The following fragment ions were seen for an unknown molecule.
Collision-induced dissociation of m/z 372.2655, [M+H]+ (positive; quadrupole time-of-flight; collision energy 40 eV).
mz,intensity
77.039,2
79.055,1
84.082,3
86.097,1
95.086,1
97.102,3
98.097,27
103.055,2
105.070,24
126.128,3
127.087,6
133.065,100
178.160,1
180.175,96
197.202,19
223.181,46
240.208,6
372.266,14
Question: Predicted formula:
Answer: C22H33N3O2
Question: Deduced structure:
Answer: O=C(NC1CCN(CC2CCCCC2)CC1)NC1CCOc2ccccc21
Question: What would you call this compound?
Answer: 3-[1-(cyclohexylmethyl)piperidin-4-yl]-1-(3,4-dihydro-2H-1-benzopyran-4-yl)urea
